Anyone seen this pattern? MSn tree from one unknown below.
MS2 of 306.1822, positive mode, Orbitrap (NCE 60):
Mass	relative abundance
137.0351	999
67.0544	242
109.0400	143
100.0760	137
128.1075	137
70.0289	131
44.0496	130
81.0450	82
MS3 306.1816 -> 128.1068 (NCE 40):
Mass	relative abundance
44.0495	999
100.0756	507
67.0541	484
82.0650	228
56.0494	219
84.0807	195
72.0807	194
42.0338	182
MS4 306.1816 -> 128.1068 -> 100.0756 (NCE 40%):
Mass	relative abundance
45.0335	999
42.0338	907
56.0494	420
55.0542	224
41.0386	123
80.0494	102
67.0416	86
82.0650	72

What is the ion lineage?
C16H24N3O3+ -(C9H10N2O2)-> C7H14NO+ -(C2H4)-> C5H10NO+
adduct	[M+H]+
formula	C16H23N3O3
smiles	CC(C)Oc1ncccc1NC(=O)N1CCOCC2(CC2)C1
